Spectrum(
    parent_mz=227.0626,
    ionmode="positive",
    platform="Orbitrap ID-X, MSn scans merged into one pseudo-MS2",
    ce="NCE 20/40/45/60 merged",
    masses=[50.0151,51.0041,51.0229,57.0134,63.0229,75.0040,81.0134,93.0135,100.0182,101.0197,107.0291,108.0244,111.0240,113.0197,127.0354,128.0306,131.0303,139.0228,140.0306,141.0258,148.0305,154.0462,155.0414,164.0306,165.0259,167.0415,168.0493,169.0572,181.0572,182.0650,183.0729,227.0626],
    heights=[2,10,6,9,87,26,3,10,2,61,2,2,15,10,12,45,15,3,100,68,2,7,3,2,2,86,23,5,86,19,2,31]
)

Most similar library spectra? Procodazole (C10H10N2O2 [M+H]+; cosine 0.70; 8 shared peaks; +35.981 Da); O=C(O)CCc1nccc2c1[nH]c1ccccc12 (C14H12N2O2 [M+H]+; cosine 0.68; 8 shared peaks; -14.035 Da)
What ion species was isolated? [M+H]+
MolecularFormula: C10H8F2N2O2
MS2 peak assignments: 181.0572 C9H7F2N2+, 168.0493 C8H6F2N2+, 167.0415 C8H5F2N2+
What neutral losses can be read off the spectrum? CH2O2 (formic acid (or H2O + CO)) to 181.0572, C2H4O2 (acetic acid) to 167.0415
Best-matching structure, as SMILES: Cc1nc2cc(F)c(F)cc2n1CC(=O)O
